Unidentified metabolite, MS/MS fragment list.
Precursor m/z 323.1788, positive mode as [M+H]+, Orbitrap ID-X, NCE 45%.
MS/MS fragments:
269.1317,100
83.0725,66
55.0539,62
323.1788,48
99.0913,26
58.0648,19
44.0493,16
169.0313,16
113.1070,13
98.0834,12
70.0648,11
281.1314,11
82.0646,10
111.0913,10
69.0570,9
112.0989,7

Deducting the [M+H]+ adduct from the precursor gives 323.1788 - 1.0073 = 322.1715 Da.
Accurate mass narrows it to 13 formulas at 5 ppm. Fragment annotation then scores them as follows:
C17H26N2O2S +0.1 ppm, 100%
C15H20F2N6 -0.7 ppm, 100%
C10H26N8S2 -2.1 ppm, 100%
C15H20F2N6 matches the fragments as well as C17H26N2O2S; still, the formula is C17H26N2O2S (+0.1 ppm, RDBE 6).
Subformula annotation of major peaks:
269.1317 C13H21N2O2S+, loss of C4H6
99.0913 C5H11N2+, loss of C12H16O2S
83.0725 C5H9N+, loss of C12H18NO2S
58.0648 C3H8N+, loss of C14H19NO2S
55.0539 C4H7+, loss of C13H20N2O2S
Fragment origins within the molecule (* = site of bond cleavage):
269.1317 *N1CCCN(S(=O)(=O)c2ccc(C)c(C)c2)CC1
99.0913 *N1CCCN(*)CC1
55.0539 *C1CCC1
We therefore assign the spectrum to c1c(S(=O)(=O)N2CCCN(C3CCC3)CC2)ccc(C)c1C, a compound of formula C17H26N2O2S.
